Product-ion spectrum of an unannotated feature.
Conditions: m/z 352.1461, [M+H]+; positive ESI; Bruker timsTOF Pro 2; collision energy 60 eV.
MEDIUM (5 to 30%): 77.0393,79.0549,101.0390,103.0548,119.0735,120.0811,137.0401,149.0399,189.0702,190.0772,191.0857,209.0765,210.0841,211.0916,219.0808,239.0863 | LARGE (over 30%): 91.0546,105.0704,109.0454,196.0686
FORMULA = C20H18FN3O2
GROUPS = amide; benzene ring; pyrazole; aryl fluoride
SMILES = O=C(NCc1cccc(Cn2cccn2)c1)C1Cc2cc(F)ccc2O1
NAME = 5-fluoro-N-({3-[(1H-pyrazol-1-yl)methyl]phenyl}methyl)-2,3-dihydro-1-benzofuran-2-carboxamide
